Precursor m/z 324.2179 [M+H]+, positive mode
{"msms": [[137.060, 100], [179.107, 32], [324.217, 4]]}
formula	C18H29NO4
rdbe	5
smiles	COCC1CC(OC)CN1Cc1ccc(OC(C)C)c(OC)c1
instrument	Bruker timsTOF Pro 2
collision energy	20 eV
ccs	181.4
